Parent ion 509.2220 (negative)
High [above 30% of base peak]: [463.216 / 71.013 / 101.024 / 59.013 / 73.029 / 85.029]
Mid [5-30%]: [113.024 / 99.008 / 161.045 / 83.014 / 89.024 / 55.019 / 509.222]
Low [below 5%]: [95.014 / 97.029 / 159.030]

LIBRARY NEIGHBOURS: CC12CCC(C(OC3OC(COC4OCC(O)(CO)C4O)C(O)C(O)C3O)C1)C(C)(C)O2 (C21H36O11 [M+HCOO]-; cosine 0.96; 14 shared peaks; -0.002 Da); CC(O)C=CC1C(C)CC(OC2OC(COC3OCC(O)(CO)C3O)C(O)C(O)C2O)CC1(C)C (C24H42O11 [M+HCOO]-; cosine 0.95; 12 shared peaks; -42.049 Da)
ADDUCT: [M+HCOO]-
FORMULA: C21H36O11
DIAGNOSTIC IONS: 113.024 = hexuronic-acid or hexose ring fragment, 59.013 = acetate or sugar cross-ring ion
SMILES: CC1(C)C2CC(OC3OC(COC4OCC(O)(CO)C4O)C(O)C(O)C3O)C1(C)CC2O
INSTRUMENT: Orbitrap ID-X
COLLISION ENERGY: stepped or merged NCE 15/20/60
